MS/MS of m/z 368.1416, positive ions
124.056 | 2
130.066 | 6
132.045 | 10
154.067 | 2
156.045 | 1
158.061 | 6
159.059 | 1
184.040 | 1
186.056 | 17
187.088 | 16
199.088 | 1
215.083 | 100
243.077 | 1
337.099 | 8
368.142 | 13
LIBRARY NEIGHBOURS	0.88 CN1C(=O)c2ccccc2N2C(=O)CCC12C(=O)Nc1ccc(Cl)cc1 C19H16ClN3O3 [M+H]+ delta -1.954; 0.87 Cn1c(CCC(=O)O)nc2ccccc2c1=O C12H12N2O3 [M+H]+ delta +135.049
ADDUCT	[M+H]+
NEUTRAL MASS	367.1332
CANDIDATE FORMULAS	C12H17N9O5 (-2.6 ppm), C20H18FN3O3 (+3.0 ppm), C10H24F2N3O7P (+6.3 ppm), C10H22N7O6P (-7.1 ppm); 90 CHNOPSFCl formulas within 10 ppm
FORMULA	C20H18FN3O3
NEUTRAL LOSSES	CH5N (methylamine) to 337.099
SMILES	Cc1ccc(F)c(NC(=O)C23CCC(=O)N2c2ccccc2C(=O)N3C)c1
INSTRUMENT	Bruker timsTOF Pro 2
COLLISION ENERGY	20/40/60 eV combined
CCS	183.1
